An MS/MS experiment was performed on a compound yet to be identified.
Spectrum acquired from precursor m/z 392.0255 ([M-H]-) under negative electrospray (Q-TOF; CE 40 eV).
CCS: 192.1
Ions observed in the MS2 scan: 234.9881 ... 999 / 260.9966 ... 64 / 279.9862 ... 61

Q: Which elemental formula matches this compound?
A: C16H16BrN3O4
Q: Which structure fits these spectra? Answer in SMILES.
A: Cc1c(C(=O)N2CCOCC2C(=O)O)cnn1-c1cccc(Br)c1
